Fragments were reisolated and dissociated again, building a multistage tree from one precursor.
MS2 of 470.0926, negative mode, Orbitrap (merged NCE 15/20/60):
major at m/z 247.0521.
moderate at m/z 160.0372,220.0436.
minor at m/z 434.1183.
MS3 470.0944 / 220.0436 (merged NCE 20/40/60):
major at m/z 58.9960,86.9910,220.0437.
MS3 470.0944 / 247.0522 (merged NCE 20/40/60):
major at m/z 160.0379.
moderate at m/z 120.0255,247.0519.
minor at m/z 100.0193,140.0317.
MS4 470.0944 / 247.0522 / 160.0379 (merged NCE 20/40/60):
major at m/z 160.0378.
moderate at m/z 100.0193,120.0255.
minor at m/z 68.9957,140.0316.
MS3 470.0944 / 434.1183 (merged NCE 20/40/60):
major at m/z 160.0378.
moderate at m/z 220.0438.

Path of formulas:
C21H20ClF3N3O2S-, minus C10H10ClF3N2 gives C11H10NO2S-
C21H20ClF3N3O2S-, minus C11H10ClNO2 gives C10H10F3N2S-
C21H20ClF3N3O2S-, minus ClH gives C21H19F3N3O2S-
1. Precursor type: [M+Cl]-
2. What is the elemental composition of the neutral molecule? C21H20F3N3O2S
3. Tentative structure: c1c(N=C2SC(CC(=O)Nc3cccc(C)c3)C(=O)N2CC)cccc1C(F)(F)F
